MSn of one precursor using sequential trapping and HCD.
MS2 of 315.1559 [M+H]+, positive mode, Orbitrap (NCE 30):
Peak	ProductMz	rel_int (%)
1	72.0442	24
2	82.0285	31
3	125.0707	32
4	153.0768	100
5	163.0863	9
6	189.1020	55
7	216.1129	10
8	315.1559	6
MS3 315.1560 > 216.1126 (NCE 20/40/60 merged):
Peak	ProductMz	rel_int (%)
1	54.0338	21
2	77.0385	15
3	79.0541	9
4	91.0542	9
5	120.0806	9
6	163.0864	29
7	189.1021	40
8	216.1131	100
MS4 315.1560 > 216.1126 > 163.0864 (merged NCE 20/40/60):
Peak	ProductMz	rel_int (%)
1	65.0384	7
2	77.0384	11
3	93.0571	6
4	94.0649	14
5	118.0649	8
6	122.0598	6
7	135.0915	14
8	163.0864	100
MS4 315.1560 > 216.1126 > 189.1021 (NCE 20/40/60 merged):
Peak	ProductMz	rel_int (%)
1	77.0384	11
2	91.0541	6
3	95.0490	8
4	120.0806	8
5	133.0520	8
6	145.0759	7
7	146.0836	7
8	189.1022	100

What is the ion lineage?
C15H19N6O2+ -(C3H5N3O)-> C12H14N3O+ -(C3H3N)-> C9H11N2O+
C15H19N6O2+ -(C3H5N3O)-> C12H14N3O+ -(CHN)-> C11H13N2O+
Formula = C15H18N6O2
Smiles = Cc1nn(CCNC(=O)c2cn(C)nn2)c(C)c1-c1ccco1
